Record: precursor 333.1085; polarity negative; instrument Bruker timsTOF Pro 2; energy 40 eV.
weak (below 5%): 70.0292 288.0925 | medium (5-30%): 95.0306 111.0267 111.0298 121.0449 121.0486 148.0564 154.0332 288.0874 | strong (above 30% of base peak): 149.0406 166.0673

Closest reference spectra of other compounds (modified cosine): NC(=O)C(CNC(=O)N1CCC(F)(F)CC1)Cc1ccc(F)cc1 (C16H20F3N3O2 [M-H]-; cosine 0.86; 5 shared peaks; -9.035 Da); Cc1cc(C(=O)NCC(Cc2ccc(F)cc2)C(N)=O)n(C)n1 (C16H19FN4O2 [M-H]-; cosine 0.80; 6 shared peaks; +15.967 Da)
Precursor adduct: [M-H]-
What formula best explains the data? C17H19FN2O2S
Please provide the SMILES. Cc1cc(C(=O)NCC(Cc2ccc(F)cc2)C(N)=O)c(C)s1
